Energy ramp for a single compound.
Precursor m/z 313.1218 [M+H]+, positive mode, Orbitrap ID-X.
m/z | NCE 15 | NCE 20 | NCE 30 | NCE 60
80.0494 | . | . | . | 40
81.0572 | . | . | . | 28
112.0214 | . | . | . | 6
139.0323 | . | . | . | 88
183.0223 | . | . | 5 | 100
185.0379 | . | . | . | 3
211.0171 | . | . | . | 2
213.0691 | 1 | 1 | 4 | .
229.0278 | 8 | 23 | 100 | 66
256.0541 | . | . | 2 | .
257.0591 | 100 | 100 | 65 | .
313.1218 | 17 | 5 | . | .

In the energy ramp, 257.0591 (C10H13N2O4S+) starts as the base peak and 183.0223 (C7H7N2O2S+) ends as it.
formula	C14H20N2O4S
smiles	CCOC(=O)c1nc2c(s1)CN(C(=O)OC(C)(C)C)CC2
